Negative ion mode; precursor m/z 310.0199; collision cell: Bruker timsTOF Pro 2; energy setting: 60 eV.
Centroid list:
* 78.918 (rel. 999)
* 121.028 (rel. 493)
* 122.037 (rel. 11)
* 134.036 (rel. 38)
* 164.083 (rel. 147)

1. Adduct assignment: [M-H]-
2. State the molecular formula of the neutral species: C12H14BrN3O2
3. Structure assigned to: 5-bromo-N-(3-butyl-1H-pyrazol-5-yl)furan-2-carboxamide
4. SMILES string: o1c(Br)ccc1C(=O)Nc1cc(CCCC)n[nH]1
